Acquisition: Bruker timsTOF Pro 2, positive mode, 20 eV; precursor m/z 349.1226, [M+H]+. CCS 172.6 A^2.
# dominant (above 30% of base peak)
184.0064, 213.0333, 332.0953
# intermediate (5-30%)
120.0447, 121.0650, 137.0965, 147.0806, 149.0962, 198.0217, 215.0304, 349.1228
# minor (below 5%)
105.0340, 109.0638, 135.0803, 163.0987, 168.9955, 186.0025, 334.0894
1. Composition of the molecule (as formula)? C17H20N2O4S
2. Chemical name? 4-{[(4-ethoxy-3-methylphenyl)methyl]sulfamoyl}benzamide
3. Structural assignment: CCOc1ccc(CNS(=O)(=O)c2ccc(C(N)=O)cc2)cc1C
